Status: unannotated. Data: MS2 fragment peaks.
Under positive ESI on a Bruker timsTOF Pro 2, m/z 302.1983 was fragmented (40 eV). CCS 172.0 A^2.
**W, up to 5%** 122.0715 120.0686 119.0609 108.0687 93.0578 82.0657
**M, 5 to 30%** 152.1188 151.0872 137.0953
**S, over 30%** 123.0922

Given [M+H]+, one obtains M = 302.1983 - 1.0073 = 301.1910 Da.
Even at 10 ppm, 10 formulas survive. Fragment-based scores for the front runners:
C13H24FN5O2 -1.3 ppm, 99%
C16H23N5O +2.5 ppm, 100%
C14H28N3O2P -3.0 ppm, 99%
The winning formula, C16H23N5O, shows a +2.5 ppm deviation and RDBE 8.
My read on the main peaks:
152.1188 C8H14N3+, loss of C8H10N2O
151.0872 C8H11N2O+, loss of C8H13N3
123.0922 C7H11N2+, loss of C9H13N3O
120.0686 C7H8N2+, loss of C9H16N3O
Substructure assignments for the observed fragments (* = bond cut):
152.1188 *N(C)c1cccnc1N(C)C
151.0872 *C(=O)Cc1c(C)nn(C)c1C
123.0922 *Cc1c(C)nn(C)c1C
120.0686 *c1cccnc1N(C)C
Match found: C16H23N5O / CN(C)c1ncccc1N(C)C(=O)Cc1c(C)nn(C)c1C
